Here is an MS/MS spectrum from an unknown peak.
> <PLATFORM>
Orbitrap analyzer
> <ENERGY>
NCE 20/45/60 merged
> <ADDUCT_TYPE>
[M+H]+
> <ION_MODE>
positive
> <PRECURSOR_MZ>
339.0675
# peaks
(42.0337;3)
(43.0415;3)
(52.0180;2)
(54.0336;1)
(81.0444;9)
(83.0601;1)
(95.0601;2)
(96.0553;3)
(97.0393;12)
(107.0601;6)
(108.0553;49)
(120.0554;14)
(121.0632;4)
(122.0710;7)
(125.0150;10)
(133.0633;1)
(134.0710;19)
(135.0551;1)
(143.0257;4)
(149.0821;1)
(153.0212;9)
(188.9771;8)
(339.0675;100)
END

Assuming [M+H]+, what neutral mass results? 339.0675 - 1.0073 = 338.0602 Da.
Mass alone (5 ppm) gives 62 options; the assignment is C14H15ClN4O2S, error -0.6 ppm, RDBE 9.
Assigned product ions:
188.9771 C7H6ClO2S+, loss of C7H10N4
134.0710 C7H8N3+, loss of C7H8ClNO2S
125.0150 C7H6Cl+, loss of C7H10N4O2S; chlorobenzyl
122.0710 C6H8N3+, loss of C8H8ClNO2S
121.0632 C6H7N3+, loss of C8H9ClNO2S
120.0554 C6H6N3+, loss of C8H10ClNO2S
108.0553 C5H6N3+, loss of C9H10ClNO2S
107.0601 C6H7N2+, loss of C8H9ClN2O2S
81.0444 C4H5N2+, loss of C10H11ClN2O2S
Note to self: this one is S(=O)(=O)(NC1CN(c2cnccn2)C1)c1ccc(C)c(Cl)c1, C14H15ClN4O2S.
